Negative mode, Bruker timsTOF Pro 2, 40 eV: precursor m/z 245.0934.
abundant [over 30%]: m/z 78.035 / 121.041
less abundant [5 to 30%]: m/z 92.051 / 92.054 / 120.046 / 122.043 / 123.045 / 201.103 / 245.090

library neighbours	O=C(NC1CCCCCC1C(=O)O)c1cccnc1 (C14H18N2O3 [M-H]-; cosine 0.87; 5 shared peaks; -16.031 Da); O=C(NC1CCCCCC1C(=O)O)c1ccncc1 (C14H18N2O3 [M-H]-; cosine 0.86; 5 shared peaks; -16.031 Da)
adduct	[M-H]-
formula	C13H14N2O3
fragments	201.103 C12H13N2O-, 123.045 C7H7O2-, 121.041 C6H5N2O-, 120.046 C7H6NO-, 92.051 C6H6N-, 78.035 C5H4N-
neutral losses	CO2 (carbon dioxide) to 201.103
smiles	O=C(NC1CC(C(=O)O)C2CC12)c1ccccn1
